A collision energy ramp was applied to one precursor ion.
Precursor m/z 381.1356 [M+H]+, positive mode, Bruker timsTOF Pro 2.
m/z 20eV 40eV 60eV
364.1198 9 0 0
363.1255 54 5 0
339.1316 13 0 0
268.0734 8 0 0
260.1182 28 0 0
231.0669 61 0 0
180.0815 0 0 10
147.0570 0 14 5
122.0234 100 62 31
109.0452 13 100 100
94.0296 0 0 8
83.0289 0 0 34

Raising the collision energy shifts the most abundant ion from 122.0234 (C6H4NO2+) to 109.0452 (C7H6F+).
Which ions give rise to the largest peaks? 363.1255 C20H16FN4O2+; 122.0234 C6H4NO2+; 109.0452 C7H6F+
Candidate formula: C20H17FN4O3
Top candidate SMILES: c1(C(=O)Nc2cccc(NC(N)=O)c2)cccnc1OCc1ccccc1F
